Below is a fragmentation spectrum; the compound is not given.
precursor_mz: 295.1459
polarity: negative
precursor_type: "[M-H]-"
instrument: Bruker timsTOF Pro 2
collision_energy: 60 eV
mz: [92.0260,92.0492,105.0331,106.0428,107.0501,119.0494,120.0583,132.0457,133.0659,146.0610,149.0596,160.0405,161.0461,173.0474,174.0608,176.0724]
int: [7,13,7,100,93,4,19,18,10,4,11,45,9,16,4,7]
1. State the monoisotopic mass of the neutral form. 296.1525
2. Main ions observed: 173.0474 C10H7NO2-; 160.0405 C9H6NO2-; 149.0596 C9H9O2-; 132.0457 C8H6NO-; 120.0583 C8H8O-; 107.0501 C7H7O-; 106.0428 C7H6O-; 92.0492 C6H6N-
3. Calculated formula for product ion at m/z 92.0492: C6H6N-
4. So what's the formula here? C18H20N2O2
5. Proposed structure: c1c(O)cc(C)cc1C(=O)N1CCN(c2ccccc2)CC1
6. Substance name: 3-methyl-5-(4-phenylpiperazine-1-carbonyl)phenol
